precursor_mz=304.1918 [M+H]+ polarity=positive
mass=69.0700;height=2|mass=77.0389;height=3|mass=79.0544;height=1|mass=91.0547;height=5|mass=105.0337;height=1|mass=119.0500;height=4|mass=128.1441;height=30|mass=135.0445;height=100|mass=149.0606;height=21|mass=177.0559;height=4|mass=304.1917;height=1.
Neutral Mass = 303.1834
Formula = C18H25NO3
Fragments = 149.0606 C9H9O2+, 135.0445 C8H7O2+, 128.1441 C8H18N+, 119.0500 C8H7O+, 91.0547 C7H7+
Diagnostic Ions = 91.0547 = benzyl/tropylium, 77.0389 = phenyl
Smiles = CCCC1CCCCN1C(=O)CCc1cccc2c1OCO2
Instrument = Bruker timsTOF Pro 2
Collision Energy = 40 eV
Ccs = 170.7
